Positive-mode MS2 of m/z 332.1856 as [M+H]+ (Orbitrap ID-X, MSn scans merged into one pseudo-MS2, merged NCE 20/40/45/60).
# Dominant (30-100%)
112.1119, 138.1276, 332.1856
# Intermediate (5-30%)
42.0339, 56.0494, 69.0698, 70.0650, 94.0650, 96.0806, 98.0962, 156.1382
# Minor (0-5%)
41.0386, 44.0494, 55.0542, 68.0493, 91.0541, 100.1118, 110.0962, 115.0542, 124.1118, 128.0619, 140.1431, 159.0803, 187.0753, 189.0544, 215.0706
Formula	C19H25NO4
Precursor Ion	C19H26NO4+
Smiles	Cc1cc(=O)oc2cc(OCC(O)CN3CCC(C)CC3)ccc12
